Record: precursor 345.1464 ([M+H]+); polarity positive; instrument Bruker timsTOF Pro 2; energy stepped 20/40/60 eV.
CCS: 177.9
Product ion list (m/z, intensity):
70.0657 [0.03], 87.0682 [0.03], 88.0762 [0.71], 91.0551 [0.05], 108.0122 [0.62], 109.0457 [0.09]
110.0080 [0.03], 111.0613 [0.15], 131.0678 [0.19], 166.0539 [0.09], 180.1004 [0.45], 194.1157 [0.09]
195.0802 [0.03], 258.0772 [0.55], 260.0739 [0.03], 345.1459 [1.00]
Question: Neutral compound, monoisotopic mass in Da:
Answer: 344.1381
Question: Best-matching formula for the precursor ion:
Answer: C13H24F3N2O3S+
Question: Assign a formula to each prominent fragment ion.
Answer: 258.0772 C9H15F3NO2S+; 180.1004 C8H13F3N+; 131.0678 C7H9F2+; 108.0122 C2H6NO2S+; 88.0762 C4H10NO+
Question: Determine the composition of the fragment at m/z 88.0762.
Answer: C4H10NO+
Question: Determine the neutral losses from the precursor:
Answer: C4H9NO (morpholine) to 258.0772
Question: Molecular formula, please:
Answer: C13H23F3N2O3S
Question: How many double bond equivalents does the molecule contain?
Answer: 2
Question: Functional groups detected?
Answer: secondary amine, sulfonamide, morpholine, trifluoromethyl
Question: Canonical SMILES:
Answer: O=S(=O)(CCNC1CCC(C(F)(F)F)CC1)N1CCOCC1
Question: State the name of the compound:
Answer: N-[2-(morpholine-4-sulfonyl)ethyl]-4-(trifluoromethyl)cyclohexan-1-amine
